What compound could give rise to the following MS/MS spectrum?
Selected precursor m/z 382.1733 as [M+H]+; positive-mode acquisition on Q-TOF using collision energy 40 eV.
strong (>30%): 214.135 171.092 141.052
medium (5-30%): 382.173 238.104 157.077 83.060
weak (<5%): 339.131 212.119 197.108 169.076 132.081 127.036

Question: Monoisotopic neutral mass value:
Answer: 381.1653
Question: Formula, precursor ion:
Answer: C22H22F2N3O+
Question: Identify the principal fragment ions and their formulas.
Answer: 238.104 C13H14F2NO+, 169.076 C11H9N2+, 141.052 C8H7F2+, 127.036 C7H5F2+, 83.060 C4H7N2+
Question: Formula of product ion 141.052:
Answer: C8H7F2+
Question: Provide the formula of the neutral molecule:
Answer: C22H21F2N3O
Question: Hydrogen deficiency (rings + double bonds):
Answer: 13
Question: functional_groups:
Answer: amide, benzene ring, pyridine, piperazine, aryl fluoride
Question: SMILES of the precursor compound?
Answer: O=C(CCc1cccc(F)c1F)N1CCN(c2cncc3ccccc23)CC1
